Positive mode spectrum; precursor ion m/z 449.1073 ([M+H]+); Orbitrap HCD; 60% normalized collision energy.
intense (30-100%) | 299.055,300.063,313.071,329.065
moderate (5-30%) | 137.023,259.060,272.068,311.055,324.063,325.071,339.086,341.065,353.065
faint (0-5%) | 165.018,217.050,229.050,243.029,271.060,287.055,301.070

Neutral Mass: 448.1006
Precursor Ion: C21H21O11+
Fragments: 329.065 C17H13O7+, 313.071 C17H13O6+, 311.055 C17H11O6+, 300.063 C16H12O6+, 299.055 C16H11O6+
Formula: C21H20O11
Rdbe: 12
Class: Flavonoid glycosides
Np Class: Shikimates and Phenylpropanoids; Flavonoids
Groups: phenol; alcohol; benzene ring
Smiles: O=c1cc(-c2ccc(O)c(O)c2)oc2c(C3OC(CO)C(O)C(O)C3O)c(O)cc(O)c12
Name: Orientin
